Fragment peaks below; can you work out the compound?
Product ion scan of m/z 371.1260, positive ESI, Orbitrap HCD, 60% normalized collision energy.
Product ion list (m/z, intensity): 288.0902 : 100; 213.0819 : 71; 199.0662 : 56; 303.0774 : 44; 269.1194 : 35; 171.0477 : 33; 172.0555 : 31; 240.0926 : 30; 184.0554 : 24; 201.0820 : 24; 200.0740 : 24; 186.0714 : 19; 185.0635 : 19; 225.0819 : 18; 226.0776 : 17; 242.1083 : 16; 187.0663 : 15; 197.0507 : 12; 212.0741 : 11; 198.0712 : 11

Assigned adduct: [M+H]+. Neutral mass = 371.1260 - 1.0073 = 370.1187 Da.
Of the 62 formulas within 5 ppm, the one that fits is C17H15FN6O3 (-0.7 ppm, RDBE 13).
Taking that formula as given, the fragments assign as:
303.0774 C16H8FN6+, loss of CH8O3
213.0819 C13H10FN2+, loss of C4H6N4O3
201.0820 C12H10FN2+, loss of C5H6N4O3
200.0740 C12H9FN2+, loss of C5H7N4O3
199.0662 C12H8FN2+, loss of C5H8N4O3
185.0635 C12H8FN+, loss of C5H8N5O3
184.0554 C12H7FN+, loss of C5H9N5O3
172.0555 C11H7FN+, loss of C6H9N5O3
171.0477 C11H6FN+, loss of C6H10N5O3
Suggested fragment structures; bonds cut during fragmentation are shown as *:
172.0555 *c1ccc(-c2ccc(*)nc2)c(F)c1
171.0477 *c1ccc(-c2ccc(*)nc2)c(F)c1
We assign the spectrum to Tedizolid, formula C17H15FN6O3, SMILES n1c(-c2ccc(-c3ccc(N4CC(CO)OC4=O)cc3F)cn2)nnn1C.
